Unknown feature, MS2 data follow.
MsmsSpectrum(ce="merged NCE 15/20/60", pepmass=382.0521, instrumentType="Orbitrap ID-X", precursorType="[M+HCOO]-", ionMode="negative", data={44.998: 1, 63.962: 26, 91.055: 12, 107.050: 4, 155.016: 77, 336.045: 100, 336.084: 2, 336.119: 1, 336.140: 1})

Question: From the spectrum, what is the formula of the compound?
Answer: C16H16ClNO3S
Question: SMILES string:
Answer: Cc1ccc(S(=O)(=O)CCC(=O)Nc2ccc(Cl)cc2)cc1
